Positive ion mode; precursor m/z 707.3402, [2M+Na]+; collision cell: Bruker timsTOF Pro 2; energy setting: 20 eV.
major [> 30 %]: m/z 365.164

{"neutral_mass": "342.1744", "formula": "C20H23FN2O2"}
